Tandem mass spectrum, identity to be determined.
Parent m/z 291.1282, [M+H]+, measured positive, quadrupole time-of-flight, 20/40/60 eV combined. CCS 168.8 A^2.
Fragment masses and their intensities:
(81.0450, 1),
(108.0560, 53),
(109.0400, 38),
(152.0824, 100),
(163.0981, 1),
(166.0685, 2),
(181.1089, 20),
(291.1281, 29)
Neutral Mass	290.1201
Precursor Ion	C14H19N4OS+
Fragments	181.1089 C8H13N4O+, 152.0824 C7H10N3O+, 109.0400 C5H5N2O+, 108.0560 C5H6N3+
Formula	C14H18N4OS
Rdbe	8
Groups	amide; tertiary amine; thiophene; pyrazole
Smiles	c12ccsc1CCN(CCNC(=O)c1cc(C)n[nH]1)C2
Name	3-methyl-N-(2-{4H,5H,6H,7H-thieno[3,2-c]pyridin-5-yl}ethyl)-1H-pyrazole-5-carboxamide
